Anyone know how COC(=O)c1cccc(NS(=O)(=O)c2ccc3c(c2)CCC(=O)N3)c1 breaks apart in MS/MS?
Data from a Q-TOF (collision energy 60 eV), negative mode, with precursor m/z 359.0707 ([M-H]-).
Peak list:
strong (>30%): 91.042 135.033 146.061 150.056 235.087 299.050
medium (5-30%): 92.050 134.024 148.040 149.047 193.078 233.072 271.054
weak (<5%): 115.044 161.048 210.021
CCS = 185.8
